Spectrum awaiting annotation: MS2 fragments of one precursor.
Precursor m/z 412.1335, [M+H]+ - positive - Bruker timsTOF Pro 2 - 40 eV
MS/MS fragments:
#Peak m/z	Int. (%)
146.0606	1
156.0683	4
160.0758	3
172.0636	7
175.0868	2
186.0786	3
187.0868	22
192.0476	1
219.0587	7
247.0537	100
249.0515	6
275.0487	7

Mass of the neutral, [M+H]+ basis: 412.1335 - 1.0073 = 411.1262 Da
Accurate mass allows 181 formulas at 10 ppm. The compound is C21H21N3O4S (+2.3 ppm, 13 rings plus double bonds).
Candidate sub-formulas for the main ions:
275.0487 C13H11N2O3S+, loss of C8H11NO
247.0537 C12H11N2O2S+, loss of C9H11NO2
219.0587 C11H11N2OS+, loss of C10H11NO3
160.0758 C10H10NO+, loss of C11H12N2O3S
Annotation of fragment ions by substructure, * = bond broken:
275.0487 *C(=O)CSc1nccn(-c2ccc(OC)cc2)c1=O
247.0537 *CSc1nccn(-c2ccc(OC)cc2)c1=O
219.0587 *CSc1nccn(-c2ccc(*)cc2)c1=O
Verdict: CCOc1ccc(NC(=O)CSc2nccn(-c3ccc(OC)cc3)c2=O)cc1 (formula C21H21N3O4S).
